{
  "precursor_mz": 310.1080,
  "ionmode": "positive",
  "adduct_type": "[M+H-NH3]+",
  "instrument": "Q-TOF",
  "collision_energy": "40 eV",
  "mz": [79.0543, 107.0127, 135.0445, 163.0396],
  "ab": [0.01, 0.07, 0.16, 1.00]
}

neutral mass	326.1267
precursor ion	C18H16NO4+
fragments	163.0396 C9H7O3+; 135.0445 C8H7O2+; 107.0127 C6H3O2+
formula	C18H18N2O4
rdbe	11
name	2-[(2,3-dihydro-1,4-benzodioxin-6-yl)formamido]-3-phenylpropanamide
smiles	O1CCOc2ccc(C(=O)NC(Cc3ccccc3)C(N)=O)cc21
